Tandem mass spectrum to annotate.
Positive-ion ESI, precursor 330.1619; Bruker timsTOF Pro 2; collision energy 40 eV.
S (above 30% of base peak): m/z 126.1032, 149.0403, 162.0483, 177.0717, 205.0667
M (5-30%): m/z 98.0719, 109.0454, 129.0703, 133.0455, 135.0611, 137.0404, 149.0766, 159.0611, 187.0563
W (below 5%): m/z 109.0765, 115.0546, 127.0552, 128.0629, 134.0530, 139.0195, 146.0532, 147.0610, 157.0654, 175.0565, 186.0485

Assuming [M+H]+, what neutral mass results? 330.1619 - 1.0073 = 329.1546 Da.
Within 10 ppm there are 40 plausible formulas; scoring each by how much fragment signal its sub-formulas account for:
C18H20FN3O2 +2.0 ppm, 100%
C8H18F3N9O2 +3.2 ppm, 93%
C8H21F2N9OS -3.5 ppm, 90%
C11H17F2N9O +6.7 ppm, 91%
Best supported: C18H20FN3O2, mass error +2.0 ppm, RDBE 10.
Subformula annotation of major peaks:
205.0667 C12H10FO2+, loss of C6H11N3
177.0717 C11H10FO+, loss of C7H11N3O
159.0611 C11H8F+, loss of C7H13N3O2
149.0766 C10H10F+, loss of C8H11N3O2
149.0403 C9H6FO+, loss of C9H15N3O
129.0703 C10H9+, loss of C8H12FN3O2
126.1032 C6H12N3+, loss of C12H9FO2
Formula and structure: C18H20FN3O2; CCc1[nH]nc(NC(=O)C2CC23CCOc2ccc(F)cc23)c1C
